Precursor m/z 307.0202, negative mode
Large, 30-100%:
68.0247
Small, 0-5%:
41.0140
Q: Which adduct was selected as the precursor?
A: [M-H]-
Q: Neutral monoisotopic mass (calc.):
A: 308.0273
Q: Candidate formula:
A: C12H13BrN4O
Q: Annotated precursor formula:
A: C12H12BrN4O-
Q: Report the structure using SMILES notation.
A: C(=O)(Nc1ccc(Br)cc1)C(C)Cn1cncn1
Q: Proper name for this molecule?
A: N-(4-bromophenyl)-2-methyl-3-(1H-1,2,4-triazol-1-yl)propanamide
Q: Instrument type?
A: Orbitrap ID-X
Q: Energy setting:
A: NCE 60
